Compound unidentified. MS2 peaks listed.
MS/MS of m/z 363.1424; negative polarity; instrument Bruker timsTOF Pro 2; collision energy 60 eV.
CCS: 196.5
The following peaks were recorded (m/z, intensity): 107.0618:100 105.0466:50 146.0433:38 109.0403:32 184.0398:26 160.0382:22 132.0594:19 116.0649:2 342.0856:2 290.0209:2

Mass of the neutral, [M-H]- basis: 363.1424 + 1.0073 = 364.1497 Da
85 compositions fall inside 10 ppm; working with C18H19F3N4O (-3.9 ppm; RDBE 10).
The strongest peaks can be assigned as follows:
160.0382 C7H5F3N-, loss of C11H13N3O
109.0403 C5H5N2O-, loss of C13H13F3N2
107.0618 C6H7N2-, loss of C12H11F3N2O
Bond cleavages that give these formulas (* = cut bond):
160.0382 *N(*)c1ccccc1C(F)(F)F
109.0403 *C(=O)NC1CCN(*)C1
107.0618 *c1n[nH]c2c1CCC2
Confirmed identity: N-{1-[2-(trifluoromethyl)phenyl]pyrrolidin-3-yl}-1H,4H,5H,6H-cyclopenta[c]pyrazole-3-carboxamide, C18H19F3N4O, O=C(NC1CCN(c2ccccc2C(F)(F)F)C1)c1n[nH]c2c1CCC2
Caveat: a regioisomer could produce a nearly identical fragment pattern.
